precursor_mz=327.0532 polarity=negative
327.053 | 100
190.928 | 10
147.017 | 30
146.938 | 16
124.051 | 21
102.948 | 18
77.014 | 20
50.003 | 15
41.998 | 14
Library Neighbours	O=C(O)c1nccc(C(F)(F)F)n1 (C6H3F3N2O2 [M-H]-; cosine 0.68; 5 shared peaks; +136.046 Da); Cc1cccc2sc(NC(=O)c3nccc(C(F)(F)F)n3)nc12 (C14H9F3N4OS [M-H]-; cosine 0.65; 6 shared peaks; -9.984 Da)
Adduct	[M-H]-
Candidate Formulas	C13H11F3N4OS (-0.3 ppm), C11H8N10OS (+0.5 ppm), C15H9FN4O4 (-0.9 ppm), C9H13N8O2PS (-4.6 ppm); 46 CHNOPSFCl formulas within 5 ppm
Formula	C13H11F3N4OS
Fragments	77.014 C4HN2-, 41.998 CNO-
Diagnostic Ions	41.998 = cyanate
Smiles	C1CCCc2nc(NC(=O)c3nccc(C(F)(F)F)n3)sc21
Instrument	Orbitrap ID-X
Collision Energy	NCE 20/45/60 merged
